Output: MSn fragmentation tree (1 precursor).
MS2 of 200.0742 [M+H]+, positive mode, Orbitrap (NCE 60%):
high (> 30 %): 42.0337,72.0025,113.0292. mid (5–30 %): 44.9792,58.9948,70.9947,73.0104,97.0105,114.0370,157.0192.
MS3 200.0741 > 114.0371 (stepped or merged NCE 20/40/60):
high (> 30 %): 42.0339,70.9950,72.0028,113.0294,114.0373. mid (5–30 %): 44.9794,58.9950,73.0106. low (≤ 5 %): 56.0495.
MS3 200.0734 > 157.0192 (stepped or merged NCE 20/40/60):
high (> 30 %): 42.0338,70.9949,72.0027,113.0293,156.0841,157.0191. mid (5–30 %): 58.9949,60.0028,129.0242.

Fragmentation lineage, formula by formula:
C9H14NO2S+ -(C4H6O2)-> C5H8NS+
C9H14NO2S+ -(C3H7)-> C6H7NO2S+
Formula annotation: C9H13NO2S
What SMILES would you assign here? Cc1nc(CC(C)C)c(C(=O)O)s1
